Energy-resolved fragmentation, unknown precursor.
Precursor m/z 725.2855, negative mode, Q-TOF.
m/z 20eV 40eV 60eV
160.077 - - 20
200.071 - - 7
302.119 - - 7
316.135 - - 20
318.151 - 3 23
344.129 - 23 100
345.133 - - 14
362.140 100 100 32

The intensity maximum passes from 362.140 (C22H20NO4-) at low energy to 344.129 (C22H18NO3-) at high energy.
ADDUCT: [2M-H]-
FRAGMENTS: 362.140 C22H20NO4-; 344.129 C22H18NO3-; 318.151 C21H20NO2-; 316.135 C21H18NO2-; 160.077 C10H10NO-
FORMULA: C22H21NO4
SMILES: CC(NC(=O)CC1(C(=O)O)Cc2ccccc2C1)c1cc2ccccc2o1
